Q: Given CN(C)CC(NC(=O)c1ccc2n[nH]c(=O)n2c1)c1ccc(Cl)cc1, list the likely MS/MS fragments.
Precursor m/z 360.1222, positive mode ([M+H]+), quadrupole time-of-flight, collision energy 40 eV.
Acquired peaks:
182.0740 ... 328; 167.0500 ... 71; 162.0305 ... 999; 147.1048 ... 150; 146.0971 ... 53; 139.0310 ... 36; 137.0158 ... 60; 134.0359 ... 125; 106.0291 ... 33; 78.0342 ... 20
